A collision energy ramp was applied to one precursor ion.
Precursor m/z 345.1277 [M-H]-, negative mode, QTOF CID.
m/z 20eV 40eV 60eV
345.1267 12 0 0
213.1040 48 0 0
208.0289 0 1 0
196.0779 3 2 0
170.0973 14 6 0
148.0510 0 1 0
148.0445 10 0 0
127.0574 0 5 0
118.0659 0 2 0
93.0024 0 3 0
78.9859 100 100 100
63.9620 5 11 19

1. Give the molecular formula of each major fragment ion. 213.1040 C13H13N2O-; 170.0973 C12H12N-; 78.9859 CH3O2S-; 63.9620 O2S-
2. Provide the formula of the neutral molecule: C18H22N2O3S
3. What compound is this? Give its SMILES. CC(NC(=O)N1CCC(S(C)(=O)=O)C1)c1ccc2ccccc2c1
4. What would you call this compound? 3-methanesulfonyl-N-[1-(naphthalen-2-yl)ethyl]pyrrolidine-1-carboxamide
